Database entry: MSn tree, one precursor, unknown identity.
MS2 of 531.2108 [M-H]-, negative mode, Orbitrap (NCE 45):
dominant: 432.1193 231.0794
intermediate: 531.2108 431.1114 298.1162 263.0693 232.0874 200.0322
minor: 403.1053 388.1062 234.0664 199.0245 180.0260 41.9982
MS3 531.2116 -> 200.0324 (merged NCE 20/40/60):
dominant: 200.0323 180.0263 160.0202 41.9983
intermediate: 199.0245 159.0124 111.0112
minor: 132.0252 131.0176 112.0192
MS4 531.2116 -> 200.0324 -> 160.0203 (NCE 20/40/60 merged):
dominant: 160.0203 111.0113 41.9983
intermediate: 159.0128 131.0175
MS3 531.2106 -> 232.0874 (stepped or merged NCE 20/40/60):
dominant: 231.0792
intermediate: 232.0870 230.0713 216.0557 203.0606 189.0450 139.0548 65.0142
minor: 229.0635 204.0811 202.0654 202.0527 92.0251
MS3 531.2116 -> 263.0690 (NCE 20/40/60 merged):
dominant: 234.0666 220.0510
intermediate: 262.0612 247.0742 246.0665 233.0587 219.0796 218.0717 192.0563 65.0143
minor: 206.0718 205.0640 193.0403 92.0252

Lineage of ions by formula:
C29H26F3N6O- -(C20H21N5)-> C9H5F3NO- -(F2H2)-> C9H3FNO-
C29H26F3N6O- -(C14H16F3N3O)-> C15H10N3-
C29H26F3N6O- -(C14H16N6)-> C15H10F3O-
formula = C29H27F3N6O
smiles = Cc1ccc(C(=O)Nc2ccc(CN3CCN(C)CC3)c(C(F)(F)F)c2)cc1C#Cc1cnc2[nH]ncc2c1
